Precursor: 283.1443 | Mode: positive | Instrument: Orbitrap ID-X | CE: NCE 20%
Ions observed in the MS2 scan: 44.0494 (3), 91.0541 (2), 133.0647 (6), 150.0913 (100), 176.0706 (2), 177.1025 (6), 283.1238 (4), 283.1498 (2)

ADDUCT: [M+H]+
CANDIDATE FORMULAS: C8H20FN6O2P (+0.3 ppm), C17H18N2O2 (+0.7 ppm), C10H18N8S (-1.7 ppm), C9H22N4O4S (+3.0 ppm); 11 CHNOPSFCl formulas within 5 ppm
FORMULA: C17H18N2O2
FRAGMENTS: 177.1025 C10H13N2O+, 150.0913 C9H12NO+, 133.0647 C9H9O+
GROUPS: urea, benzene ring
SMILES: O=C(NCc1ccccc1)N1CCOc2ccccc2C1
